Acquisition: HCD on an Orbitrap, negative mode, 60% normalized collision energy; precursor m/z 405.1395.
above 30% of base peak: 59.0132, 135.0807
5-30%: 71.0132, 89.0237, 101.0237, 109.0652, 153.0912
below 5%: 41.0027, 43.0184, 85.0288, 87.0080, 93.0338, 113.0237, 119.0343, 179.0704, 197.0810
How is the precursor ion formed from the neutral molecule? [M+HCOO]-
Mass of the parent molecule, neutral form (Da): 360.1420
The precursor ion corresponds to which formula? C17H25O11-
Exercise: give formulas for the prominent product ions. 153.0912 C9H13O2-, 135.0807 C9H11O-, 113.0237 C5H5O3-, 109.0652 C7H9O-, 101.0237 C4H5O3-, 89.0237 C3H5O3-, 71.0132 C3H3O2-, 59.0132 C2H3O2-
State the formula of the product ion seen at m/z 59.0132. C2H3O2-
Anyone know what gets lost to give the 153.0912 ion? C8H12O9
Do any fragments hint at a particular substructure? 113.0237 = hexuronic-acid or hexose ring fragment, 59.0132 = acetate or sugar cross-ring ion
Give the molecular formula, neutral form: C16H24O9
Double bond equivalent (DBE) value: 5
What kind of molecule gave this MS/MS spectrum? Lipids and lipid-like molecules > Prenol lipids > Terpene glycosides
NP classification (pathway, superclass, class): Terpenoids; Monoterpenoids; Iridoids monoterpenoids
What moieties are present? carboxylic acid, alcohol, glycoside
Identify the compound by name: 8-Epideoxyloganic acid
Structure, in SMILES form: CC1CCC2C(C(=O)O)=COC(OC3OC(CO)C(O)C(O)C3O)C12
Known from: Argylia radiata, Nepeta cataria, Pedicularis verticillata, Pedicularis kansuensis and 4 more
